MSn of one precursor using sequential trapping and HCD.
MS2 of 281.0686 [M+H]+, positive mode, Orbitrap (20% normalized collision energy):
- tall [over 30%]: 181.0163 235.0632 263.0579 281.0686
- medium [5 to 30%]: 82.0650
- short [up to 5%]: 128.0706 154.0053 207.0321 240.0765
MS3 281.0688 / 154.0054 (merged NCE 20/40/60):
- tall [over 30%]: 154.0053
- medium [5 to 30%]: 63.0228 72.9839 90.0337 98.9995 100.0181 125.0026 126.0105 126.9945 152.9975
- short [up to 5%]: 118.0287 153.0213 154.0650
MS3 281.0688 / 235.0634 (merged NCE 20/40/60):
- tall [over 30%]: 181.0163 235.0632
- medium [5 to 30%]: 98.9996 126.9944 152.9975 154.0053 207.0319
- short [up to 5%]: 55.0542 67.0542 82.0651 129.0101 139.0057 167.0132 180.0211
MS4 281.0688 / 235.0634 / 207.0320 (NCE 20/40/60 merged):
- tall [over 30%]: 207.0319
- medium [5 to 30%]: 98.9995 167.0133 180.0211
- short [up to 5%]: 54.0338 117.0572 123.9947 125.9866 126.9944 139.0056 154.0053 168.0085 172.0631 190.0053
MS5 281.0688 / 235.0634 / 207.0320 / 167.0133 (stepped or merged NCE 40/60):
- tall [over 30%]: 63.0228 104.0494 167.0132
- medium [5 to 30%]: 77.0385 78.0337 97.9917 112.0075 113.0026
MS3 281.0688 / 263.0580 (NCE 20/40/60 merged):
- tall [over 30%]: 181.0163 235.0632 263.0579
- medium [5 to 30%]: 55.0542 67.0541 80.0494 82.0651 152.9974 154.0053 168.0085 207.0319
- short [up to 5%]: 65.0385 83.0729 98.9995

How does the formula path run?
C13H14ClN2O3+, minus C6H9NO2 gives C7H5ClNO+
C13H14ClN2O3+, minus CH2O2 gives C12H12ClN2O+, minus C2H4 gives C10H8ClN2O+, minus C2H2N gives C8H6ClNO+
C13H14ClN2O3+, minus H2O gives C13H12ClN2O2+
{"formula": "C13H13ClN2O3", "smiles": "O=C(O)C1CCN(c2noc3ccc(Cl)cc23)CC1"}
